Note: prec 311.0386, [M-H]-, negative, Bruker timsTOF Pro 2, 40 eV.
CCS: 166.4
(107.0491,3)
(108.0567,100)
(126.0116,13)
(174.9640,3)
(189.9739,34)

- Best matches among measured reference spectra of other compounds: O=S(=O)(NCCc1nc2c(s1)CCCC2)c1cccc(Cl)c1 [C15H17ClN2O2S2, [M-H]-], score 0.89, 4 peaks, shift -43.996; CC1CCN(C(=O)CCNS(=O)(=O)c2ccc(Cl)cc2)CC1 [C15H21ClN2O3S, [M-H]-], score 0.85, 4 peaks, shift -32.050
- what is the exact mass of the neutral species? 312.0448
- Give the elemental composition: C12H13ClN4O2S
- What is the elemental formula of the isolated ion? C12H12ClN4O2S-
- RDB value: 8
- SMILES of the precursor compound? n1c[nH]nc1C1CCCN1S(=O)(=O)c1cccc(Cl)c1
